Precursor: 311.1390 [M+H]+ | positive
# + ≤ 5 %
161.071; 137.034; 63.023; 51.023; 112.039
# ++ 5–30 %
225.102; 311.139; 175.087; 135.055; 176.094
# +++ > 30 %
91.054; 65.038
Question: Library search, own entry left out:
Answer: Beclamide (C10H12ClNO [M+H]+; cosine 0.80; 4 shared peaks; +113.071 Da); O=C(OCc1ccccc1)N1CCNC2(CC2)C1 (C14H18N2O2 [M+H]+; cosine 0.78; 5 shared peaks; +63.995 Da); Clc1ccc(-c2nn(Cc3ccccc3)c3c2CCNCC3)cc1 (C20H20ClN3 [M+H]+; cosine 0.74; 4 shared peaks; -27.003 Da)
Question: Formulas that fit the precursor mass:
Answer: C18H18N2O3 (-0.1 ppm), C10H20ClFN6O2 (-1.0 ppm), C11H18N8OS (-2.3 ppm), C12H19N6O2P (+3.3 ppm), C15H19FN2O4 (-3.7 ppm); 20 CHNOPSFCl formulas within 5 ppm
Question: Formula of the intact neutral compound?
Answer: C18H18N2O3
Question: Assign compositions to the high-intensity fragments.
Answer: 225.102 C14H13N2O+, 176.094 C10H12N2O+, 175.087 C10H11N2O+, 161.071 C9H9N2O+, 91.054 C7H7+
Question: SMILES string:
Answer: Cc1nc2c(OCc3ccccc3)cccn2c(=O)c1CCO
Question: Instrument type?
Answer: Orbitrap ID-X, MSn scans merged into one pseudo-MS2
Question: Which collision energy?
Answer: stepped or merged NCE 20/30/40/60
